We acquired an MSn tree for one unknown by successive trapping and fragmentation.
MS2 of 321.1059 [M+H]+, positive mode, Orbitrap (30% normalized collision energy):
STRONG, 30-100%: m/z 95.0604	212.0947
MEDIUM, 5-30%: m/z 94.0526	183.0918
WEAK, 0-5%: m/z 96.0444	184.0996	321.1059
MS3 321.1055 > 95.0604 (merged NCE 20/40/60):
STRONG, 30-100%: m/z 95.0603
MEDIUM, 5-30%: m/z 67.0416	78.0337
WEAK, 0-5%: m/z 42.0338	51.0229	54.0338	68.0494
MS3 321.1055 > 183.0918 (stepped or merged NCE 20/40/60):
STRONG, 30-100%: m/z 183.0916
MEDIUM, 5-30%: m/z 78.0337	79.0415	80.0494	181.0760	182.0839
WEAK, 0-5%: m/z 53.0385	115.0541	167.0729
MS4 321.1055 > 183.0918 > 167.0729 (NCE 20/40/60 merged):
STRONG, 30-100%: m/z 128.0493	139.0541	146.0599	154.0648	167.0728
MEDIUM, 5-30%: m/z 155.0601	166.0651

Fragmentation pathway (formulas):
C19H17N2OS+ -(C14H10OS)-> C5H7N2+
C19H17N2OS+ -(C7H6OS)-> C12H11N2+ -(H2N)-> C12H9N+
- What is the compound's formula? C19H16N2OS
- Please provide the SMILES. c1cccc(SC(C(=O)Nc2ccncc2)c2ccccc2)c1
